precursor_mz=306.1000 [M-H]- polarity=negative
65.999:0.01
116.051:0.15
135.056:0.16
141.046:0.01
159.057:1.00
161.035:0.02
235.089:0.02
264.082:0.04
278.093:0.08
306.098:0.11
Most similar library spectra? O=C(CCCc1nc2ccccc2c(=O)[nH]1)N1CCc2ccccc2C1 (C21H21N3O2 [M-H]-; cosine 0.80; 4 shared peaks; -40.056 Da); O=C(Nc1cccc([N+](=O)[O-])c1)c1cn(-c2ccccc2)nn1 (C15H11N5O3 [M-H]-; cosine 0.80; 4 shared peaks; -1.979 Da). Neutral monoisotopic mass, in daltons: 307.1069. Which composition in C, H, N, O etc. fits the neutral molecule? C16H13N5O2. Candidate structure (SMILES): NC(=O)c1cccc(NC(=O)c2ccccc2-n2ccnn2)c1. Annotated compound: N-(3-carbamoylphenyl)-2-(1H-1,2,3-triazol-1-yl)benzamide. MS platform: Bruker timsTOF Pro 2. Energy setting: 20/40/60 eV combined. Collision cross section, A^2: 173.5.
